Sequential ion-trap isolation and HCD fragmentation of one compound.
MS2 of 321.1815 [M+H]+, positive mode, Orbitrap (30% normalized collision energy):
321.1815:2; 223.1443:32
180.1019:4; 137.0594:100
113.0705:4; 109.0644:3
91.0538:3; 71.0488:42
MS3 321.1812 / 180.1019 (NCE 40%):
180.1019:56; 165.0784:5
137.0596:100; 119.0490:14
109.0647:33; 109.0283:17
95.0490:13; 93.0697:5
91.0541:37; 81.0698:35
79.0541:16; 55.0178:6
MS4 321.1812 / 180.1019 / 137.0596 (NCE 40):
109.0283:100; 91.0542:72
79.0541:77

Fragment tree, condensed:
C17H25N2O4+, minus C7H11NO2 gives C10H14NO2+, minus C2H5N gives C8H9O2+
FORMULA: C17H24N2O4
SMILES: CC(C)c1ccoc1C(=O)N1CCN(C(=O)C2CCCO2)CC1
